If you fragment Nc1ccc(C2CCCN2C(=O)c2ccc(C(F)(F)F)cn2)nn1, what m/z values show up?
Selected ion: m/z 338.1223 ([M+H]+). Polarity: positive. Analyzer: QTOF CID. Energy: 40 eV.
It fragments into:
m/z 148.088, intensità 100; m/z 133.064, intensità 30; m/z 131.061, intensità 11; m/z 146.072, intensità 10; m/z 121.077, intensità 5; m/z 146.022, intensità 3; m/z 174.017, intensità 2
